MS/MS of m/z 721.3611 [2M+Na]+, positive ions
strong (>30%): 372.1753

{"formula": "C20H25F2NO2", "instrument": "Bruker timsTOF Pro 2", "collision_energy": "40 eV", "ccs": "267.7"}
